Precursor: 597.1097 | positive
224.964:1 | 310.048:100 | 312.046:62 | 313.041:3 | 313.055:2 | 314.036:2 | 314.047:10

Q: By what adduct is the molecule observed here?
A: [2M+Na]+
Q: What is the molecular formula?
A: C12H15Cl2N3O
Q: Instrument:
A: Bruker timsTOF Pro 2
Q: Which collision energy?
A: stepped 20/40/60 eV
Q: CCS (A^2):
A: 242.8
